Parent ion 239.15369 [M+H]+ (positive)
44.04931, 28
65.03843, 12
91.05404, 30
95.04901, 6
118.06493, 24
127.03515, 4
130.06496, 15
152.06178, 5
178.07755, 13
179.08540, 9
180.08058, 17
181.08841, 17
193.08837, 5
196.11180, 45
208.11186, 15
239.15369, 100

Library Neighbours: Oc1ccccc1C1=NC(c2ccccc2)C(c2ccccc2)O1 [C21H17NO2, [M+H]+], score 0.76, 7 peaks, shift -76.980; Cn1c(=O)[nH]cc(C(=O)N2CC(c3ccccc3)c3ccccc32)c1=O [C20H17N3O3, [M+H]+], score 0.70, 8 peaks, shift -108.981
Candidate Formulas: C8H22N4O2S (+0.3 ppm), C6H16F2N8 (-0.8 ppm), C16H18N2 (-2.5 ppm)
Formula: C16H18N2
Precursor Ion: C16H19N2+
Fragments: 208.11186 C15H14N+, 196.11180 C14H14N+, 181.08841 C13H11N+, 180.08058 C13H10N+, 130.06496 C9H8N+, 118.06493 C8H8N+, 91.05404 C7H7+, 44.04931 C2H6N+
Class: Tetrahydroisoquinolines / 4-phenyltetrahydroisoquinolines
Groups: tertiary amine, aniline nitrogen, benzene ring
Name: Nomifensine
Smiles: CN1Cc2c(N)cccc2C(c2ccccc2)C1
Instrument: Orbitrap ID-X, MSn scans merged into one pseudo-MS2
Collision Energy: stepped or merged NCE 20/30/40/45/60
